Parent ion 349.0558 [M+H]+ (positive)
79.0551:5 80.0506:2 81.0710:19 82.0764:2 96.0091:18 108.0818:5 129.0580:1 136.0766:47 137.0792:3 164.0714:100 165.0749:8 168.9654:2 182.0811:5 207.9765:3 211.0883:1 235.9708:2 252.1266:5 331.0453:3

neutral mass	348.0473
formula	C16H17BrN2O2
fragments	164.0714 C9H10NO2+, 136.0766 C8H10NO+, 96.0091 C4H2NO2+
rdbe	9
smiles	Cc1cc(Br)ccc1NC(=O)c1coc(C2CCCC2)n1
name	N-(4-bromo-2-methylphenyl)-2-cyclopentyl-1,3-oxazole-4-carboxamide
instrument	Bruker timsTOF Pro 2
collision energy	40 eV
ccs	261.3
